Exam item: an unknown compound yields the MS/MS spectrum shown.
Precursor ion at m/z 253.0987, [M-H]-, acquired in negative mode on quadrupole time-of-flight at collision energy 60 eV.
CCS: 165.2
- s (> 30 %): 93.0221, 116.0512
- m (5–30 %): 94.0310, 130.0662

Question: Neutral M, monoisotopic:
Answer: 254.1055
Question: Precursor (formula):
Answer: C15H13N2O2-
Question: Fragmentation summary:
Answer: 130.0662 C9H8N-, 116.0512 C8H6N-, 94.0310 C5H4NO-, 93.0221 C5H3NO-
Question: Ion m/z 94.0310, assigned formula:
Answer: C5H4NO-
Question: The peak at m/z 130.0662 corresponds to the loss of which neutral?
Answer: C6H5NO2
Question: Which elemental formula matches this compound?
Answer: C15H14N2O2
Question: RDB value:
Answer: 10
Question: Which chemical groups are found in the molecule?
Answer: amide, benzene ring, pyridine
Question: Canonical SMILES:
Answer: c1cccc2c1C(C)CN2C(=O)c1cc[nH]c(=O)c1
Question: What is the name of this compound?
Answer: 4-(3-methyl-2,3-dihydro-1H-indole-1-carbonyl)-1,2-dihydropyridin-2-one
